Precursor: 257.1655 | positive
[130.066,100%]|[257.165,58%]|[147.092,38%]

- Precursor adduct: [M+H]+
- What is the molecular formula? C16H20N2O
- Enter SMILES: Cc1[nH]c2ccccc2c1NC(=O)CCC1(C)CC1
- MS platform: Bruker timsTOF Pro 2
- Collision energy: 20 eV
- Collision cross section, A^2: 161.2
